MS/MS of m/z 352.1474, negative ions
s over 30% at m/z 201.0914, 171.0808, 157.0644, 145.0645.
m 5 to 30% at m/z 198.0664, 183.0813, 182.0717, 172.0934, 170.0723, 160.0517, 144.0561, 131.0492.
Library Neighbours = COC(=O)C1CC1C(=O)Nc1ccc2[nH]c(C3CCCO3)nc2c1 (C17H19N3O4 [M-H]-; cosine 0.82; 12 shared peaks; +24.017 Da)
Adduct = [M-H]-
Formula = C20H20FN3O2
Fragments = 182.0717 C11H8N3-; 170.0723 C10H8N3-; 160.0517 C8H6N3O-; 144.0561 C8H6N3-; 131.0492 C9H7O-
Smiles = c1c(NC(=O)CCc2ccc(F)cc2)ccc2[nH]c(C3CCCO3)nc12
Name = 3-(4-fluorophenyl)-N-[2-(oxolan-2-yl)-1H-1,3-benzodiazol-5-yl]propanamide
Instrument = Bruker timsTOF Pro 2
Collision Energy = 60 eV
Ccs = 188.9
